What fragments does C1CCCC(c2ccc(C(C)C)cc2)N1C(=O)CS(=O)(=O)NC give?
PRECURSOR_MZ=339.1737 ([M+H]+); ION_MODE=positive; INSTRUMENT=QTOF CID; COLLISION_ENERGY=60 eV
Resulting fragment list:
strong (>30%): 91.055 105.071 115.055 117.071 133.102
medium (5-30%): 84.082 103.055 128.063 129.070 130.076 131.086 143.086 145.102 156.082 184.112 212.144
